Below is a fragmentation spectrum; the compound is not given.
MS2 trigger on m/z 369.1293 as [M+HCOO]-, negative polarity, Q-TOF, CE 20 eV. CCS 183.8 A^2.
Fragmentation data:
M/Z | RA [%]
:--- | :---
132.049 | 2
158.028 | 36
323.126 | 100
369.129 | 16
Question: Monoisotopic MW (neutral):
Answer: 324.1308
Question: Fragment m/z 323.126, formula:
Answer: C16H20FN2O2S-
Question: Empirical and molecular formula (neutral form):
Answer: C16H21FN2O2S
Question: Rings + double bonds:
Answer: 7
Question: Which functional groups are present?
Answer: alcohol, urea, thioether, benzene ring, aryl fluoride
Question: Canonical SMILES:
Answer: C1CC(O)(CNC(=O)NCC2(c3ccccc3F)CC2)CS1
